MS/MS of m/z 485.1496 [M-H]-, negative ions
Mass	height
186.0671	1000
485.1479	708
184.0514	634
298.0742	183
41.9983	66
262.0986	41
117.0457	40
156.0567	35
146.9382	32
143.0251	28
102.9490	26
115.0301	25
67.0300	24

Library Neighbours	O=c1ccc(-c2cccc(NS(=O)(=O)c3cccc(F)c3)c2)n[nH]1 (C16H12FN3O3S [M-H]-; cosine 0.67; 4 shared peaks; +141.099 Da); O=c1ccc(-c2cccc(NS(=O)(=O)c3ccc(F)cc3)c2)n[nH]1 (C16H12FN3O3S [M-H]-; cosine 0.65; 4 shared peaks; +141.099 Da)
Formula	C26H23ClN6O2
Precursor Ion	C26H22ClN6O2-
Rdbe	18
Class	Benzene and substituted derivatives / Anilides
Smiles	O=C(Nc1ccc(C2=NCCN2)cc1)c1ccc(C(=O)Nc2ccc(C3=NCCN3)cc2)c(Cl)c1
Name	Wander
Instrument	Orbitrap ID-X, MSn scans merged into one pseudo-MS2
Collision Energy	merged NCE 20/40/45/60
